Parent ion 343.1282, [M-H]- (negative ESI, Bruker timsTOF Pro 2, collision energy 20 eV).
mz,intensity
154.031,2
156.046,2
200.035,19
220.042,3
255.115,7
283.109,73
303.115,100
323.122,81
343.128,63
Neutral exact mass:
344.1348
Candidate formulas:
C11H25N2O8P (+1.8 ppm), C16H19F3N2O3 (+2.0 ppm), C19H24N2S2 (-7.6 ppm); 72 CHNOPSFCl formulas within 10 ppm
Q: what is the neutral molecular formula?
C16H19F3N2O3
Deduced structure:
O=C(CCC(F)(F)F)Nc1ccc(C(=O)OC2CCNCC2)cc1
